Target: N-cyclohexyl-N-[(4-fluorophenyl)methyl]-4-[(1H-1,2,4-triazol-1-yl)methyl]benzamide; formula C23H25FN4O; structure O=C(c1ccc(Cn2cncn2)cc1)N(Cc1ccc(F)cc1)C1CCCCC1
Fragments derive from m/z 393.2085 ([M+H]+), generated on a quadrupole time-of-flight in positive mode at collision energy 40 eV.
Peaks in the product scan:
81.070=10 (C6H9+)|91.055=100 (C7H7+)|109.045=73 (C7H6F+)|118.042=7|119.049=6 (C8H7O+)|124.056=15 (C7H7FN+)|186.066=4 (C10H8N3O+)|199.092=7|206.134=41 (C13H17FN+)|214.103=6 (C14H13FN+)|242.097=14 (C15H13FNO+)|296.181=5 (C20H23FN+).
Collision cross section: 195.5
